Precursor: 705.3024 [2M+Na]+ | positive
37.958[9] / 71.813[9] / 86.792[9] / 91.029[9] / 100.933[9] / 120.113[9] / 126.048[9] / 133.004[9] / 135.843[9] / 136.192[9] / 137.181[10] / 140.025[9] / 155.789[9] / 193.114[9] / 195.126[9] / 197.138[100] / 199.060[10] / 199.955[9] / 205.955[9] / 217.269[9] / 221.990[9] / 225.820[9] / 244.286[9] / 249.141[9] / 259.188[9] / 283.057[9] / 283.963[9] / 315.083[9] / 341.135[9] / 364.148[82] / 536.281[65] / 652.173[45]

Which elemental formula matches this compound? C19H23N3OS. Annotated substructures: urea, benzene ring, thiazole. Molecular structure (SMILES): CN(CC1(c2ccccc2)CC1)C(=O)NCc1nc(C2CC2)cs1. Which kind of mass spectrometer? Bruker timsTOF Pro 2. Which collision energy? stepped 20/40/60 eV. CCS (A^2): 247.7.
